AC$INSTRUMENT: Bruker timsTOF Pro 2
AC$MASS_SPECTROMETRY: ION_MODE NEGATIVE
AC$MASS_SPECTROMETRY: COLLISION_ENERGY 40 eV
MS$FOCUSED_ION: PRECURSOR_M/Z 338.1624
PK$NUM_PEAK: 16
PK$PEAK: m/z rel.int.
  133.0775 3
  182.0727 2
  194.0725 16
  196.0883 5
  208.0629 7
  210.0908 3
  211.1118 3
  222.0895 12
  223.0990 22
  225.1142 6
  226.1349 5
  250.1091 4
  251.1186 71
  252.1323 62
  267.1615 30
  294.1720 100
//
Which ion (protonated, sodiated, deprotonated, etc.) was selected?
[M-H]-
Losses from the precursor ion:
CO2 (carbon dioxide) to 294.1720
Neutral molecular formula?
C18H21N5O2
Which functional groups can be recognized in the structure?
carboxylic acid, pyridine, pyrazole
Best-matching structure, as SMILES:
c1cnn(CCC)c1C=Cc1cc(C(=O)O)c2cnn(C(C)C)c2n1
Proper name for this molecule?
1-(propan-2-yl)-6-[2-(1-propyl-1H-pyrazol-5-yl)ethenyl]-1H-pyrazolo[3,4-b]pyridine-4-carboxylic acid
